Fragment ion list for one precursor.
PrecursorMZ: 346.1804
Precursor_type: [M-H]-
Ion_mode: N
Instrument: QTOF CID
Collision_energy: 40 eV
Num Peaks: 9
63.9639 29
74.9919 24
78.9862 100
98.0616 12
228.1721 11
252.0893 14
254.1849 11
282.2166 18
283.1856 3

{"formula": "C15H29N3O4S", "rdbe": "3", "smiles": "CCN(CCN1CCOC(C)C1)CC(=O)NC1CCS(=O)(=O)C1"}
